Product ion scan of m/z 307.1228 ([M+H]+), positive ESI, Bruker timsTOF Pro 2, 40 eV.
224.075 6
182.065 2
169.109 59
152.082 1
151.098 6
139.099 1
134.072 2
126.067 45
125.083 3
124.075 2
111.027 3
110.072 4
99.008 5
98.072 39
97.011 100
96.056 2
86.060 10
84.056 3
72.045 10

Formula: C14H18N4O2S
Precursor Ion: C14H19N4O2S+
Fragments: 224.075 C11H14NO2S+, 169.109 C7H13N4O+, 151.098 C7H11N4+, 126.067 C5H8N3O+, 98.072 C4H8N3+, 97.011 C5H5S+, 86.060 C4H8NO+, 72.045 C3H6NO+
Smiles: Cc1n[nH]c(C2CN(C(=O)CCc3cccs3)CCO2)n1
